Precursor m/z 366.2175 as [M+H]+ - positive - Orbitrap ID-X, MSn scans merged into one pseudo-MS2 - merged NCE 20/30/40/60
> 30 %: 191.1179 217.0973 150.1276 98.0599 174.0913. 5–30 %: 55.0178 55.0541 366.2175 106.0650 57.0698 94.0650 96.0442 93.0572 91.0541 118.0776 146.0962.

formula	C22H27N3O2
smiles	CC(C)(C)c1ccc(NC(=O)NCC2CC(=O)N(c3ccccc3)C2)cc1
